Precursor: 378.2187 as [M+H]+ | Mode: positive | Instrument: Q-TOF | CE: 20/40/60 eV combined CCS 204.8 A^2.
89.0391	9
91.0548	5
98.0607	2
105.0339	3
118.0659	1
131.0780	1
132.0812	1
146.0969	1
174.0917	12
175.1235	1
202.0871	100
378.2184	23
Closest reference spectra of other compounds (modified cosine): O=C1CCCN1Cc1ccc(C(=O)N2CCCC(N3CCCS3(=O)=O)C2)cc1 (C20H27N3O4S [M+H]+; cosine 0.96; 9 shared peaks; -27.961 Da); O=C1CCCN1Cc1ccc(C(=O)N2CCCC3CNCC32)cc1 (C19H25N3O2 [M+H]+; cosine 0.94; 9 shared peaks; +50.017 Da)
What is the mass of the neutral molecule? 377.2103
What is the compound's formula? C23H27N3O2
Tentative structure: Cc1ccccc1N1CCN(C(=O)c2ccc(CN3CCCC3=O)cc2)CC1
